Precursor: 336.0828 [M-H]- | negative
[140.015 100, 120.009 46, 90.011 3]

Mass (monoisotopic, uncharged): 337.0896. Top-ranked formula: C15H16FN3O3S. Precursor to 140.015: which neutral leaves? C9H12N2OS. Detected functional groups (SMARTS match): amide, nitro, benzene ring, thiazole, aryl fluoride. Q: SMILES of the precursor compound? CCc1nc(CCNC(=O)c2ccc([N+](=O)[O-])cc2F)sc1C. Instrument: Bruker timsTOF Pro 2. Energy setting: stepped 20/40/60 eV. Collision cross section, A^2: 182.3.
